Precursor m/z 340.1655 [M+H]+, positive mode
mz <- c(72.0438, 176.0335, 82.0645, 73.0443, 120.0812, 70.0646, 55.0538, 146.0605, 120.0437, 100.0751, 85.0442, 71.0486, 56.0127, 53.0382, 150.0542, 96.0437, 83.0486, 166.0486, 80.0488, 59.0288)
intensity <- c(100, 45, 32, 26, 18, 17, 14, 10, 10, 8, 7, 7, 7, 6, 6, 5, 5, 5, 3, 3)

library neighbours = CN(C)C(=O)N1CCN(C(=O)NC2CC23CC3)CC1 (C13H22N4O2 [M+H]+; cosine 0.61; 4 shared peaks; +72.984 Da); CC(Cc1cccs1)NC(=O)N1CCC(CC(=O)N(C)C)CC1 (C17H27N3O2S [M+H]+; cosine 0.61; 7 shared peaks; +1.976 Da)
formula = C16H22FN3O4
fragments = 176.0335 C9H6NO3+; 82.0645 C5H8N+; 73.0443 C4H6F+; 72.0438 C3H6NO+; 70.0646 C4H8N+
groups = amide, alcohol, methoxy, urea, benzene ring, pyrrolidine
smiles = N(C(=O)N1CCC(F)(CO)C1)c1ccc(C(=O)N(C)C)cc1OC
instrument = Orbitrap ID-X
collision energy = NCE 60
